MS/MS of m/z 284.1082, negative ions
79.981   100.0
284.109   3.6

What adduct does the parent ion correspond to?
[M-H]-
Formula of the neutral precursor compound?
C12H19N3O3S
Parent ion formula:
C12H18N3O3S-
Annotated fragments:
79.981 H2NO2S-
SMILES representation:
CC(C)N(C)C(=O)c1ccc(CNS(N)(=O)=O)cc1
Instrument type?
Bruker timsTOF Pro 2
Collision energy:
20 eV
